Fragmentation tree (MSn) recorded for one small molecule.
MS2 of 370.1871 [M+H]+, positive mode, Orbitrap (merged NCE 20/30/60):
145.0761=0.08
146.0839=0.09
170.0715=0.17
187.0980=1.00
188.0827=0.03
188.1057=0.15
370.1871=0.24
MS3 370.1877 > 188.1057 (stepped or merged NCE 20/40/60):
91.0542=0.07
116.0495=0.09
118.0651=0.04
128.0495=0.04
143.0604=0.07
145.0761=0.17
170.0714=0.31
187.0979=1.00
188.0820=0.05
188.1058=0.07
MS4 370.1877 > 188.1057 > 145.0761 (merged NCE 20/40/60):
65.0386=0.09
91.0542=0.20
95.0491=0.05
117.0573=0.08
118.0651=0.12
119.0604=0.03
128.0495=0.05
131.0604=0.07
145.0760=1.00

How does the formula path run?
C19H24N5O3+ -(C9H12NO3)-> C10H12N4+ -(CH3N2)-> C9H9N2+
Q: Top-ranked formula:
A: C19H23N5O3
Q: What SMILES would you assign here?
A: COc1cc(NCc2ccc3nc(N)nc(N)c3c2C)cc(OC)c1OC
Q: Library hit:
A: trimetrexate
